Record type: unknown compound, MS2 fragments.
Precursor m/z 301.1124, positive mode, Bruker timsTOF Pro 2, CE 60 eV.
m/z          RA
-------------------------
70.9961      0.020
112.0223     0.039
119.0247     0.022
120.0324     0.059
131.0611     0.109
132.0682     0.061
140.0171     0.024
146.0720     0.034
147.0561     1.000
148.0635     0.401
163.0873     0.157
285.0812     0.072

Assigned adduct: [M+H]+. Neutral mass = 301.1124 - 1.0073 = 300.1051 Da.
Of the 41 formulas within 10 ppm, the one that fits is C15H16N4OS (+2.1 ppm, RDBE 10).
Taking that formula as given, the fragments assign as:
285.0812 C14H13N4OS+, loss of CH4
146.0720 C8H8N3+, loss of C7H9NOS
112.0223 C5H6NS+, loss of C10H11N3O
Putative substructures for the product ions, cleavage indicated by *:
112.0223 *c1sc(C)nc1C
It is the C15H16N4OS compound drawn as Cc1nc(C)c(-c2nc(-c3ccc(C(C)C)nc3)no2)s1.
